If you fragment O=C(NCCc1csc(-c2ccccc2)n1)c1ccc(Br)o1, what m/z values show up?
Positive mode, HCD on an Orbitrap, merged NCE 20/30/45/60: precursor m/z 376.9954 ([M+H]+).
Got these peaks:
(44.9793 10)|(85.0104 98)|(104.0492 7)|(172.9232 21) "C5H2BrO2+"|(176.0527 3) "C10H10NS+"|(188.0526 100) "C11H10NS+"|(231.0586 8) "C12H11N2OS+"|(376.9949 90) "C16H14BrN2O2S+"
